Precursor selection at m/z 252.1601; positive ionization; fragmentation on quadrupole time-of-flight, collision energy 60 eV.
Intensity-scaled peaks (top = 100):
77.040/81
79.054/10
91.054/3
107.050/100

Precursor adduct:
[M+H]+
Monoisotopic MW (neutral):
251.1521
Precursor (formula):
C14H22NO3+
Identify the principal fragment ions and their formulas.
107.050 C7H7O+; 79.054 C6H7+; 77.040 C6H5+
Assign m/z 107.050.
C7H7O+
Lost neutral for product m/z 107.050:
C7H15NO2
Can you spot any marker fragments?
91.054 = benzyl/tropylium, 77.040 = phenyl
Which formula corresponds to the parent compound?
C14H21NO3
Q: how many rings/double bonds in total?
5
Functional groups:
amide; phenol; alcohol; benzene ring
Structure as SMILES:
c1c(O)cccc1CC(=O)NCCC(O)C(C)C
